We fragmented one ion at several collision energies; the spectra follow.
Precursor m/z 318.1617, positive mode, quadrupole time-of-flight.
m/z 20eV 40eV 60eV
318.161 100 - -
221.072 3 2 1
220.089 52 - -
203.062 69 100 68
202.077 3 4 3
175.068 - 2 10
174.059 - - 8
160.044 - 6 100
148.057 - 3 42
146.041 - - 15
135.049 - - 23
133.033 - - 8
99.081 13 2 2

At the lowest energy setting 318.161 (C17H21FN3O2+) is the base peak; at the highest, 160.044 (C9H5FN2+) is.
{"adduct": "[M+H]+", "fragments": "220.089 C11H11FN3O+; 203.062 C11H8FN2O+; 175.068 C10H8FN2+; 160.044 C9H5FN2+; 146.041 C9H5FN+; 99.081 C6H11O+", "formula": "C17H20FN3O2", "smiles": "CCC1(NC(=O)c2ccn(-c3ccc(F)cc3C)n2)CCOC1", "name": "N-(3-ethyloxolan-3-yl)-1-(4-fluoro-2-methylphenyl)-1H-pyrazole-3-carboxamide"}
